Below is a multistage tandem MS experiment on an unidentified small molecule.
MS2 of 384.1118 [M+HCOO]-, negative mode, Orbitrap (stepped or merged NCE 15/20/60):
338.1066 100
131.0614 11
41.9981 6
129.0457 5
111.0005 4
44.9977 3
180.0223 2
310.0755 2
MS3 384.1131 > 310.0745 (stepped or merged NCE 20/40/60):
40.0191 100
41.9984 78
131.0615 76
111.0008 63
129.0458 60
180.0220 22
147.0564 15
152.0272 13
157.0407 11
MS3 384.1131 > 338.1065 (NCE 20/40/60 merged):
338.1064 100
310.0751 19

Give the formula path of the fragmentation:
C20H19ClN3O3- -(C3H6O2)-> C17H13ClN3O-
C20H19ClN3O3- -(CH2O2)-> C19H17ClN3O-
Assigned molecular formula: C19H18ClN3O
Suggested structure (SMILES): O=C(Cc1c[nH]c2ncccc12)NC1(c2ccc(Cl)cc2)CCC1
